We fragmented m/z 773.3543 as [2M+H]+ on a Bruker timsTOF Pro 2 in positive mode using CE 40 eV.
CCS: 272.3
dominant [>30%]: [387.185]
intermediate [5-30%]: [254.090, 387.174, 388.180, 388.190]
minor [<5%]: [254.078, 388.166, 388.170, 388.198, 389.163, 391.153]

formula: C23H22N4O2
rdbe: 15
smiles: CC1Cc2ccccc2N1C(=O)c1cc(C(=O)N2c3ccccc3CC2C)[nH]n1
